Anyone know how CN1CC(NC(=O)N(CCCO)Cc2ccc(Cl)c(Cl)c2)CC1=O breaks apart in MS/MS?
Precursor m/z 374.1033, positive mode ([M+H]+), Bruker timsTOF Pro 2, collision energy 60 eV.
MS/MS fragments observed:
INTENSE [over 30%]: 158.977
MODERATE [5 to 30%]: 98.061 123.000
FAINT [up to 5%]: 89.039 99.000 132.961
Ion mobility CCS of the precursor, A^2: 185.1
